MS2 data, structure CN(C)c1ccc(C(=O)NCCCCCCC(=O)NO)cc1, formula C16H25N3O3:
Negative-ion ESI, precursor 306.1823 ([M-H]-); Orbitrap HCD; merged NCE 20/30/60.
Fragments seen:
Mz=306.1810 | relInt=100 | ion=C16H24N3O3-; Mz=41.9981 | relInt=21 | ion=CNO-; Mz=71.0134 | relInt=8 | ion=C3H3O2-; Mz=113.0603 | relInt=3 | ion=C6H9O2-
